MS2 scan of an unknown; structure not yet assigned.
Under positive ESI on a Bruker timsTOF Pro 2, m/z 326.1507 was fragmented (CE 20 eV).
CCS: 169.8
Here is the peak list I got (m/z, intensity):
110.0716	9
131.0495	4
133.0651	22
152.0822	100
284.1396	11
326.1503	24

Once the [M+H]+ adduct is accounted for, M = 326.1507 - 1.0073 = 325.1434 Da.
We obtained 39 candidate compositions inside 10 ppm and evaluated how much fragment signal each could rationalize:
C11H19N9OS +0.3 ppm, 100%
C15H20FN3O4 -1.1 ppm, 100%
C18H19N3O3 +2.4 ppm, 100%
C16H24NO4P -2.7 ppm, 100%
Parsimony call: C18H19N3O3 (+2.4 ppm, RDBE 11) beats C11H19N9OS, which covers the fragments equally but needs more heteroatom kinds.
Annotated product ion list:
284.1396 C16H18N3O2+, loss of ketene (C2H2O)
152.0822 C7H10N3O+, loss of C11H10O2
133.0651 C9H9O+, loss of C9H11N3O2
131.0495 C9H7O+, loss of C9H13N3O2
110.0716 C5H8N3+, loss of C13H12O3
Verdict: CC(=O)Nc1cccnc1NC(=O)CC1CCOc2ccccc21 (formula C18H19N3O3).
A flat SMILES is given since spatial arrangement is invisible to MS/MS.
